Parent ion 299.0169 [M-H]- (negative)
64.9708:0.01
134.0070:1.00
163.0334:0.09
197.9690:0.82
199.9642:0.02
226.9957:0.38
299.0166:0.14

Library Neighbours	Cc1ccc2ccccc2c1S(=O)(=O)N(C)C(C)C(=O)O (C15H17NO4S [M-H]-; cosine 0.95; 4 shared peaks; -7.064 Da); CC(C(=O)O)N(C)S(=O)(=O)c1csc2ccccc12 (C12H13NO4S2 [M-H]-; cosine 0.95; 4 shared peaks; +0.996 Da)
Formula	C11H12N2O4S2
Smiles	CC(C(=O)O)N(C)S(=O)(=O)c1cnc2ccsc2c1
Name	2-{N-methylthieno[3,2-b]pyridine-6-sulfonamido}propanoic acid
Instrument	Bruker timsTOF Pro 2
Collision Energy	20/40/60 eV combined
Ccs	163.4
